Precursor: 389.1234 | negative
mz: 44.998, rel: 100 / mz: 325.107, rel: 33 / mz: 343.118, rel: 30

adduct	[M+HCOO]-
candidate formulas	C12H23ClF2N4OS (+0.8 ppm), C20H21FO2S (+1.7 ppm), C19H20O6 (-2.3 ppm), C15H16F4N4O (-2.4 ppm); 38 CHNOPSFCl formulas within 5 ppm
formula	C19H20O6
precursor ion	C20H21O8-
neutral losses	CH2O2 (formic acid from the adduct) to 343.118
class	Organoheterocyclic compounds > Lactones > Gamma butyrolactones
np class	Terpenoids > Diterpenoids
smiles	CC1CC2OC(=O)C3=C2C(CCC3O)C12CC(c1ccoc1)OC2=O
name	Teuflidin
reported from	Teucrium divaricatum, Teucrium webbianum and others
instrument	Orbitrap ID-X
collision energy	NCE 15/20/60 merged
